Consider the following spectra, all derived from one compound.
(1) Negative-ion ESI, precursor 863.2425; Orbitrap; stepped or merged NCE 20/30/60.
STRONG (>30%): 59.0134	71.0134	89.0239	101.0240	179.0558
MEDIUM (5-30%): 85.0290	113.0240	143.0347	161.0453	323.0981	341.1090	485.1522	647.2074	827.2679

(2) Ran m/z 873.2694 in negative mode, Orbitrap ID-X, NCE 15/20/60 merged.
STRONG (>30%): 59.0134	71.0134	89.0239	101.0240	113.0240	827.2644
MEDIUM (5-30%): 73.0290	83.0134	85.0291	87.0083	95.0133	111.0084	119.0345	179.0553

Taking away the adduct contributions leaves 828.2731 from 863.2425 as [M+Cl]-, 828.2712 from 873.2694 as [M+HCOO]-.
- What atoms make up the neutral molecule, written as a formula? C30H52O26
- Write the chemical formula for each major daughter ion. from the [M+HCOO]- precursor, 827.2644 C30H51O26-; 101.0240 C4H5O3-; 89.0239 C3H5O3-; 71.0134 C3H3O2-; 59.0134 C2H3O2-
- Predicted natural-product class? Carbohydrates > Saccharides > Polysaccharides
- Common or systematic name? 1F-Fructofuranosylnystose
- In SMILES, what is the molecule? OCC1OC(OC2(COC3(COC4(COC5(CO)OC(CO)C(O)C5O)OC(CO)C(O)C4O)OC(CO)C(O)C3O)OC(CO)C(O)C2O)C(O)C(O)C1O
